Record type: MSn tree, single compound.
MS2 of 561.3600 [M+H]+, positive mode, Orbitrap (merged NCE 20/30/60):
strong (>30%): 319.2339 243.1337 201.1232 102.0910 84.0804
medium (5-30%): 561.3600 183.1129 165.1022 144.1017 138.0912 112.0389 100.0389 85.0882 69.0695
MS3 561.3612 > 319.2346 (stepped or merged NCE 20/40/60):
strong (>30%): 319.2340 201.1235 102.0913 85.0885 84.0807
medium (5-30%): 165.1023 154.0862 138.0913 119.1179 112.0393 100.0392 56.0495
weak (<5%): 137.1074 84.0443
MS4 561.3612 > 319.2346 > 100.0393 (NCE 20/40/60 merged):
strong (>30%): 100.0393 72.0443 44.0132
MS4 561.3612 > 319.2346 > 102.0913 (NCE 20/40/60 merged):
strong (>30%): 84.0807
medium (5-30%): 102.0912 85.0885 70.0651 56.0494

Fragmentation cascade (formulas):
C25H49N6O8+ -(C11H18N2O4)-> C14H31N4O4+ -(C10H25N3O2)-> C4H6NO2+
C25H49N6O8+ -(C11H18N2O4)-> C14H31N4O4+ -(C9H19N3O3)-> C5H12NO+
FORMULA: C25H48N6O8
CLASS: Carboxylic acids and derivatives / Carboxylic acid derivatives
NP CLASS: Fatty acids; Fatty amides
NAME: deferoxamine
SMILES: CC(=O)N(O)CCCCCNC(=O)CCC(=O)N(O)CCCCCNC(=O)CCC(=O)N(O)CCCCCN
REPORTED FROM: Streptomyces coelicolor, Streptomyces albidoflavus, Streptomyces pilosus, among others
